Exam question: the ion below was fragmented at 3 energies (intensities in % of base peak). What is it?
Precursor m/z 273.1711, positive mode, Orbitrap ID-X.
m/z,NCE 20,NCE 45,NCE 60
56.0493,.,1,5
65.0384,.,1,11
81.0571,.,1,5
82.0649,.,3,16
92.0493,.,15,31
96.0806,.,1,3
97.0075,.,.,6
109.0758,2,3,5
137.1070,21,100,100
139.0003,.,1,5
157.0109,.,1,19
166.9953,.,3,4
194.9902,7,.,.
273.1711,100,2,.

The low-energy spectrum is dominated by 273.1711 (C15H21N4O+), the high-energy spectrum by 137.1070 (C8H13N2+).
adduct: [M+H]+
fragments: 137.1070 C8H13N2+, 92.0493 C6H6N+
formula: C15H20N4O
smiles: Cc1nn(C)c(C)c1C(C)C(=O)NCc1cccnc1
